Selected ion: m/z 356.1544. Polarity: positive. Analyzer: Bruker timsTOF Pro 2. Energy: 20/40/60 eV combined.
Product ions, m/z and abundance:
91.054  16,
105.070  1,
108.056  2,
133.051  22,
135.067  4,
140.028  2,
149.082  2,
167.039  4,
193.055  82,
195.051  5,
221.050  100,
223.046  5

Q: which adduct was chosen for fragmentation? [M+H]+. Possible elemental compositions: C18H21N5OS (+1.2 ppm), C17H23ClFN3O2 (+2.4 ppm), C14H27ClFN3O2S (-7.1 ppm); 57 CHNOPSFCl formulas within 10 ppm. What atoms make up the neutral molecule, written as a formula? C18H21N5OS. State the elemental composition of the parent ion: C18H22N5OS+. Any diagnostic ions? 91.054 = benzyl/tropylium. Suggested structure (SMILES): C(C)N(Cc1ccccc1)C(=O)C(C)Sc1ncnc2c1cnn2C.
